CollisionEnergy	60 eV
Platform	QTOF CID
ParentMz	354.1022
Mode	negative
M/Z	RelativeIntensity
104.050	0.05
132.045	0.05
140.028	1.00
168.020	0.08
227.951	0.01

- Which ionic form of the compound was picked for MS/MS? [M-H]-
- From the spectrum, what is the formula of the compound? C19H18ClN3O2
- Can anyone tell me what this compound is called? N'-(3-chloro-4-methylphenyl)-N-[2-(1H-indol-3-yl)ethyl]ethanediamide
- Which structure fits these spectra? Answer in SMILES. Cc1ccc(NC(=O)C(=O)NCCc2c[nH]c3ccccc23)cc1Cl
